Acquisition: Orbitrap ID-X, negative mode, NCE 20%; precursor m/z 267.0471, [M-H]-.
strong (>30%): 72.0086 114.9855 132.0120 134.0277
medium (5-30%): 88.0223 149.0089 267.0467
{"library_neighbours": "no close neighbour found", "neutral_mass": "268.0551", "formula": "C8H16N2O4S2", "fragments": "149.0089 C5H9OS2-; 134.0277 C4H8NO2S-; 132.0120 C4H6NO2S-; 114.9855 C4H3O2S-; 88.0223 C3H6NS-; 72.0086 C2H2NO2-", "class": "Organic acids and derivatives > Carboxylic acids and derivatives > Amino acids, peptides, and analogues", "np_class": "Amino acids and Peptides / Small peptides / Aminoacids", "smiles": "NC(CCSSCCC(N)C(=O)O)C(=O)O", "main_family": "Hominidae"}
